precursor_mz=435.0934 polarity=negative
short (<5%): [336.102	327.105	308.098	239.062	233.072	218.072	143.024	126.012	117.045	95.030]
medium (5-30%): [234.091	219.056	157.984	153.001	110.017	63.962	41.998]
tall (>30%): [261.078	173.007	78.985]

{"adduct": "[M-H]-", "candidate_formulas": "C22H17FN4O3S (+0.3 ppm), C20H19F2N2O5P (+1.6 ppm), C11H17ClF4N8O4 (+2.1 ppm); 150 CHNOPSFCl formulas within 5 ppm", "formula": "C22H17FN4O3S", "smiles": "CS(=O)(=O)c1ccc(F)c(C(=O)Nc2ccc(-c3nc(-c4ccccc4)n[nH]3)cc2)c1", "instrument": "Orbitrap ID-X", "collision_energy": "60% (normalized)"}
